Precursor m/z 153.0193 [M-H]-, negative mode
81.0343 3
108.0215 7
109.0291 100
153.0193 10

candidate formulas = C7H6O4 (-0.2 ppm), C5H8F2OS (+1.2 ppm)
formula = C7H6O4
fragments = 109.0291 C6H5O2-; 108.0215 C6H4O2-; 81.0343 C5H5O-
class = Benzenoids > Benzene and substituted derivatives > Benzoic acids and derivatives
smiles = OC(=O)c1cccc(O)c1O
name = 2,3-Dihydroxybenzoic acid
instrument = Orbitrap ID-X
collision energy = NCE 30
